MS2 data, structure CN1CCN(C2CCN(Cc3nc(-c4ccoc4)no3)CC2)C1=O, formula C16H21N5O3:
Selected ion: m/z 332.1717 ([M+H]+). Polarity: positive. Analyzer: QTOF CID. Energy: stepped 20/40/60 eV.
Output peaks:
ion 96.082: 11 C6H10N+, ion 99.054: 9 C4H7N2O+
ion 122.036: 5 C5H4N3O+, ion 152.052: 8
ion 153.102: 100 C8H13N2O+, ion 196.144: 76 C10H18N3O+
ion 332.174: 37 C16H22N5O3+
Collision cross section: 179.3
